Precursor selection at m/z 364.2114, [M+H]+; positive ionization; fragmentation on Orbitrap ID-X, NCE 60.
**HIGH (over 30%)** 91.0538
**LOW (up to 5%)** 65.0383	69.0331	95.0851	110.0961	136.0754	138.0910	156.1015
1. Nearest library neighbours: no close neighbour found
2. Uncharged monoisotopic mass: 363.2046
3. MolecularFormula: C20H29NO5
4. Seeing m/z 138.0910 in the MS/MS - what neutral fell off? C12H18O4
5. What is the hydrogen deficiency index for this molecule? 7
6. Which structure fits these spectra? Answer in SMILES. CC(C(=O)OCc1ccccc1)C(O)C1CCCN1C(=O)OC(C)(C)C
